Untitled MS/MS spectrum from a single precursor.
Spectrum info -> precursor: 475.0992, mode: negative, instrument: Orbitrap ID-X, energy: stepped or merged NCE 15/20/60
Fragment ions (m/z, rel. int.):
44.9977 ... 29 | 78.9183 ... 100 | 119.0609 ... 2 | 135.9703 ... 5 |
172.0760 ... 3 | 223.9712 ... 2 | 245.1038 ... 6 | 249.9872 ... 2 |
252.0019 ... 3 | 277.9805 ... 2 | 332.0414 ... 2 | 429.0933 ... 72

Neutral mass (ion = [M+HCOO]-): 475.0992 - 44.9982 = 430.1010 Da.
The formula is C20H23BrN4O2 (+1.3 ppm, RDBE 11).
Interpretation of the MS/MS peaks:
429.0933 C20H22BrN4O2-, loss of formic acid from the adduct (CH2O2)
245.1038 C12H13N4O2-, loss of C9H11BrO2
172.0760 C11H10NO-, loss of C10H14BrN3O3
78.9183 Br-, loss of C21H24N4O4; bromide
Explained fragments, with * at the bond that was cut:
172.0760 *c1ccc(C(=O)N2CCCC2*)cc1
The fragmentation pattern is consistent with C1CCc2ncc(CNC(=O)C3CCCN3C(=O)c3ccc(Br)cc3)n2C1, formula C20H23BrN4O2.
